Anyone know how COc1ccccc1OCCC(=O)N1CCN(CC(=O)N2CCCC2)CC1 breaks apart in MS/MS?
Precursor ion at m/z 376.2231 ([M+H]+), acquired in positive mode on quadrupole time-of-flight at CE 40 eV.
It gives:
98.0605 (48, C5H8NO+), 99.0920 (999, C5H11N2+), 127.0871 (106, C6H11N2O+), 137.0603 (70, C8H9O2+), 153.1029 (138, C8H13N2O+), 198.1607 (331, C10H20N3O+), 222.1131 (90, C12H16NO3+), 277.1555 (601, C15H21N2O3+)
